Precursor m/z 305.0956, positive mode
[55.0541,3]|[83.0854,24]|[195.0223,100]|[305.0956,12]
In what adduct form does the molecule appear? [M+H]+. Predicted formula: C15H16N2O3S. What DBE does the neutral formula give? 9. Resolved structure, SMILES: C1CCCC(C(=O)Nc2nc3cc4c(cc3s2)OCO4)C1. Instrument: Orbitrap ID-X. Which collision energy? NCE 30%.
